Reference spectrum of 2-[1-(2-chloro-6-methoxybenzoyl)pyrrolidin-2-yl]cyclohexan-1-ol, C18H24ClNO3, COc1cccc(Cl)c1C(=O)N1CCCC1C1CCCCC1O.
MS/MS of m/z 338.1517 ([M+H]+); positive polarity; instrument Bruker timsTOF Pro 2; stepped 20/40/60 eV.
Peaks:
#m/z	RA	assignment
338.153	97	C18H25ClNO3+
320.142	346	C18H23ClNO2+
169.006	999	C8H6ClO2+
153.982	93	C7H3ClO2+
125.988	101	C6H3ClO+
111.000	35	C6H4Cl+
Ion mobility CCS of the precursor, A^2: 172.8
